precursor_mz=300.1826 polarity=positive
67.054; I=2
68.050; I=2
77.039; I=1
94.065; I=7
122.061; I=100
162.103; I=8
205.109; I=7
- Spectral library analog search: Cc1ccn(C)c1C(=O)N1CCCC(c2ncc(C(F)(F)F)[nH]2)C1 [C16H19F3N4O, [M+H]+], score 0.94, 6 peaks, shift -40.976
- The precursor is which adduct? [M+H]+
- What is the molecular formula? C16H21N5O
- Formula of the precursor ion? C16H22N5O+
- Proposed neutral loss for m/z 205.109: C6H9N
- Top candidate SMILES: Cc1ccc(C(=O)NCc2nnc(C3CC3)n2C2CC2)n1C
- Instrument: Bruker timsTOF Pro 2
- Collision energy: 40 eV
- Collision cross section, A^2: 176.0
